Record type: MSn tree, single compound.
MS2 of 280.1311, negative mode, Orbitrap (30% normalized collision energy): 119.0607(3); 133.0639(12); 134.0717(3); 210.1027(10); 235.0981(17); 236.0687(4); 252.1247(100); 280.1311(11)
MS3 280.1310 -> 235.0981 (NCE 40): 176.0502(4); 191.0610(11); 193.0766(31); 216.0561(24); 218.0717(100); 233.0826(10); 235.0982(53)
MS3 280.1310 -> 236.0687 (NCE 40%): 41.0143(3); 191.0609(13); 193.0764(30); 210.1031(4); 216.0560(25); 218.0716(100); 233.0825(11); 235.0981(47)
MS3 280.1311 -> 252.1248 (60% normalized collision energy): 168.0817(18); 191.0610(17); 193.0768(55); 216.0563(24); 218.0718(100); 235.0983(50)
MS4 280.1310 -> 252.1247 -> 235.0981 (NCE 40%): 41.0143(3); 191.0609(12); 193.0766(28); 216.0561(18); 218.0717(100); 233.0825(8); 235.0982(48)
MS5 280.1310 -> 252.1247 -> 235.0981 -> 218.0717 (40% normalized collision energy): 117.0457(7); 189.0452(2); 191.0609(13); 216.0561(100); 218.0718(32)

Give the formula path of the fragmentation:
C14H14N7- -(H3N3)-> C14H11N4-
C14H14N7- -(C3H8)-> C11H6N7-
C14H14N7- -(N2)-> C14H14N5- -(H3N)-> C14H11N4- -(H3N)-> C14H8N3-
Fragmented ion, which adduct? [M-H]-
Formula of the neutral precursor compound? C14H15N7
What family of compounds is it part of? Benzenoids > Benzene and substituted derivatives > Phenylhydrazines
Tentative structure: N=C(N)c1ccc(N=NNc2ccc(C(=N)N)cc2)cc1
Compound: Diminazene
